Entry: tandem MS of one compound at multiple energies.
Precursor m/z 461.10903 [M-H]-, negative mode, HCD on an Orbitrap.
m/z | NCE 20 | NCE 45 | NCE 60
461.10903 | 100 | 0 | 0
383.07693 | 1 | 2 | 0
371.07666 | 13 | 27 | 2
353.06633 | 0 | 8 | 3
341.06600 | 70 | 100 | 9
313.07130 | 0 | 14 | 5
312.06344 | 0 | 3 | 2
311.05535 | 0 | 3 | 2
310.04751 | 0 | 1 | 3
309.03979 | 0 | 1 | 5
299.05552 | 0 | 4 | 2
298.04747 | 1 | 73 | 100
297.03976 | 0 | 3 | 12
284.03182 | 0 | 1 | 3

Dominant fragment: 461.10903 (C22H21O11-) at low energy, 298.04747 (C16H10O6-) at high energy.
Question: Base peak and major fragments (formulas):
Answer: 371.07666 C19H15O8-, 341.06600 C18H13O7-, 313.07130 C17H13O6-, 298.04747 C16H10O6-, 297.03976 C16H9O6-
Question: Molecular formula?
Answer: C22H22O11
Question: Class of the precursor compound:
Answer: Phenylpropanoids and polyketides > Flavonoids
Question: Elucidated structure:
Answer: COc1cc(-c2cc(=O)c3c(O)c(C4OC(CO)C(O)C(O)C4O)c(O)cc3o2)ccc1O
Question: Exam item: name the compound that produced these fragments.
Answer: Isoscoparin
Question: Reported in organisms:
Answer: Isatis tinctoria, Gentiana sino-ornata, Gentiana orbicularis, among others
